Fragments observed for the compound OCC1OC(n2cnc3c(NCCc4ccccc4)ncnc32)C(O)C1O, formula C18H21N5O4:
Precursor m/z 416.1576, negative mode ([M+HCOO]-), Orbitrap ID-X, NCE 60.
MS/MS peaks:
Large: 44.9978 134.0468 [C5H4N5-]
Medium: 238.1095 [C13H12N5-]
